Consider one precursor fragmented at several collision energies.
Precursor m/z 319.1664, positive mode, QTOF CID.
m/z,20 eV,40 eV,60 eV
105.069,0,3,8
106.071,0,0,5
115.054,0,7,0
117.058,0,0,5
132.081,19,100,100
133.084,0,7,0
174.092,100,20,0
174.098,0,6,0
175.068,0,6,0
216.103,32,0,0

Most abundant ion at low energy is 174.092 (C11H12NO+); at high energy it is 132.081 (C9H10N+).
State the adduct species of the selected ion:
[M+H]+
Main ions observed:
216.103 C13H14NO2+, 174.092 C11H12NO+, 132.081 C9H10N+
Top-ranked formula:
C17H22N2O4
Assigned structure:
CCC(NC(=O)CC1c2ccccc2CCN1C(C)=O)C(=O)O
Name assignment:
2-[2-(2-acetyl-1,2,3,4-tetrahydroisoquinolin-1-yl)acetamido]butanoic acid
